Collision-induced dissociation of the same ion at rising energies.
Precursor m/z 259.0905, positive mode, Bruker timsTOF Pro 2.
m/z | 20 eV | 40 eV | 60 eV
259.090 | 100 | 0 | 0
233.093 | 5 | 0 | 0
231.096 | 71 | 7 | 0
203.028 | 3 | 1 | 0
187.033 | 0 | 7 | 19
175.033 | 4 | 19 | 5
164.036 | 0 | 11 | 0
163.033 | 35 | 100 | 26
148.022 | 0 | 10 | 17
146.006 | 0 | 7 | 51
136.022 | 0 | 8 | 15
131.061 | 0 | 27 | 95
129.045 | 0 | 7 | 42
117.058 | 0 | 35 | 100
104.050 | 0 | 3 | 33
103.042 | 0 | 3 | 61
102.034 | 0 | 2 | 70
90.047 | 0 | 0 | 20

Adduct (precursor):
[M+H-NH3]+
Label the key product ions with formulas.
231.096 C13H15N2S+, 187.033 C10H7N2S+, 175.033 C9H7N2S+, 163.033 C8H7N2S+, 146.006 C8H4NS+, 131.061 C8H7N2+, 129.045 C8H5N2+
Neutral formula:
C14H17N3OS
Give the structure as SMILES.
C(CCC)C(Sc1nncc2ccccc12)C(N)=O
Title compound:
2-(phthalazin-1-ylsulfanyl)hexanamide
